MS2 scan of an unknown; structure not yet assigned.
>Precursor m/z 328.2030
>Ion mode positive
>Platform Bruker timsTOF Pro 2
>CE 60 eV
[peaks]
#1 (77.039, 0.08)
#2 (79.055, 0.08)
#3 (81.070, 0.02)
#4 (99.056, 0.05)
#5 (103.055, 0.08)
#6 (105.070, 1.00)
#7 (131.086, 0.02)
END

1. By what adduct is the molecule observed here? [M+H]+
2. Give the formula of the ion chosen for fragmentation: C19H26N3O2+
3. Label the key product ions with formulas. 105.070 C8H9+, 79.055 C6H7+, 77.039 C6H5+
4. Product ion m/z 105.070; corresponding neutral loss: C11H17N3O2
5. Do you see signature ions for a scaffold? 77.039 = phenyl
6. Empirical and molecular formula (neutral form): C19H25N3O2
7. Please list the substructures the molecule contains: amide; benzene ring
8. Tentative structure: CCc1nnc(CNC(=O)C2(c3ccccc3C)CCCCC2)o1
